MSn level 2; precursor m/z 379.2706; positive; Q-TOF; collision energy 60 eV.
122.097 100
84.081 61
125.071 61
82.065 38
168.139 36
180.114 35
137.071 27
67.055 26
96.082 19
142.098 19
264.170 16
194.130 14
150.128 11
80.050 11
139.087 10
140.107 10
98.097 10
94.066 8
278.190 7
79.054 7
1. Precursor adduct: [M+H]+
2. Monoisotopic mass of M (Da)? 378.2631
3. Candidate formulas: C20H34N4O3 (+0.6 ppm), C13H31FN10O2 (+4.7 ppm), C16H30N10O (+7.7 ppm); 20 CHNOPSFCl formulas within 10 ppm
4. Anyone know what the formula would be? C20H34N4O3
5. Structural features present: amide, alcohol, tertiary amine, urea, piperidine
6. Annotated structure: CC(C)C(=O)N1CCC2C(C1)NC(=O)N2C1CCN(CC2(O)CCC2)CC1
